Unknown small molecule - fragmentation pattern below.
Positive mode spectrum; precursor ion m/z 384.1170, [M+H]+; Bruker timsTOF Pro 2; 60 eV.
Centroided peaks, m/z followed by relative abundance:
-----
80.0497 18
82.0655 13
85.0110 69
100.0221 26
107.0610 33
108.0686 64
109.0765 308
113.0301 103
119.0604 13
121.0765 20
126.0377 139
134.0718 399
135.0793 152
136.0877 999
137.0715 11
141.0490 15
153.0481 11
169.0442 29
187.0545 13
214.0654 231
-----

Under [M+H]+, neutral M equals 384.1170 - 1.0073 = 383.1097 Da.
Accurate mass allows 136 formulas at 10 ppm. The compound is C15H21N5O3S2 (+3.0 ppm, 8 rings plus double bonds).
Going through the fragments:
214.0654 C8H12N3O2S+, loss of C7H10N2OS
136.0877 C7H10N3+, loss of C8H12N2O3S2
134.0718 C7H8N3+, loss of C8H14N2O3S2
126.0377 C6H8NS+, loss of C9H14N4O3S
113.0301 C5H7NS+, loss of C10H15N4O3S
109.0765 C6H9N2+, loss of C9H13N3O3S2
108.0686 C6H8N2+, loss of C9H14N3O3S2
107.0610 C6H7N2+, loss of C9H15N3O3S2
Final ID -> Cc1ncc(CCNC(=O)C2c3cnn(C)c3CCN2S(C)(=O)=O)s1 | C15H21N5O3S2
